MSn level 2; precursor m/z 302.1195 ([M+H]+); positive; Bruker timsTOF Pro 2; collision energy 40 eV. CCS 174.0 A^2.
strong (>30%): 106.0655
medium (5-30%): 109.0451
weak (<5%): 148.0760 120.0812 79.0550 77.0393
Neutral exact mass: 301.1114. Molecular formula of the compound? C17H16FNO3. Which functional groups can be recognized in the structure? carboxylic acid; amide; benzene ring; aryl fluoride. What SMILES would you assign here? O=C(O)CCc1ccc(NC(=O)Cc2ccc(F)cc2)cc1.
